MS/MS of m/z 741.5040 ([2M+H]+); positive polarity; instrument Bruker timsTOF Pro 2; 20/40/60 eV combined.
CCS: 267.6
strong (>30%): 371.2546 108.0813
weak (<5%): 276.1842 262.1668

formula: C20H30N6O
fragments: 371.2546 C20H31N6O+; 108.0813 C7H10N+
smiles: CCn1ccc(CNC2CCN(c3nc(C(=O)N(C)C)nc(C)c3C)C2)c1
name: 4-[(3R)-3-{[(1-ethyl-1H-pyrrol-3-yl)methyl]amino}pyrrolidin-1-yl]-N,N,5,6-tetramethylpyrimidine-2-carboxamide
